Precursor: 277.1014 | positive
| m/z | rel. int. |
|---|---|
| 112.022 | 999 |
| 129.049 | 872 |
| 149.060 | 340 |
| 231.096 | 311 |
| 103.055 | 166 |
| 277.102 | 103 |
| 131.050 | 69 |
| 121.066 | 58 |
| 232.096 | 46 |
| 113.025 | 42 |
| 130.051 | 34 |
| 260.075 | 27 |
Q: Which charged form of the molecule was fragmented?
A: [M+H]+
Q: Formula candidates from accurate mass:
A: C14H16N2O2S (+3.2 ppm), C12H18FO4P (+5.3 ppm), C7H16F3N4O2P (-7.9 ppm); 36 CHNOPSFCl formulas within 10 ppm
Q: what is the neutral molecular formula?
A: C14H16N2O2S
Q: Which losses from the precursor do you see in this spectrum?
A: CH2O2 (formic acid (or H2O + CO)) to 231.096
Q: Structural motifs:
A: carboxylic acid; secondary amine; benzene ring; thiazole
Q: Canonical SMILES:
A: Cc1nc(CNC(C)(C(=O)O)c2ccccc2)cs1
Q: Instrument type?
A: Bruker timsTOF Pro 2
Q: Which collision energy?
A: 20 eV
Q: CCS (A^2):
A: 162.7
